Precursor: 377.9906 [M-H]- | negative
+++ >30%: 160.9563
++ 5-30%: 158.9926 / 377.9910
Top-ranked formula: C13H15Cl2N3O2S2. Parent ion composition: C13H14Cl2N3O2S2-. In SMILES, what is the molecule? CCNc1nnc(SCC(O)COc2cc(Cl)ccc2Cl)s1. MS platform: Bruker timsTOF Pro 2. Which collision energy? 20 eV. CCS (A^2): 185.7.
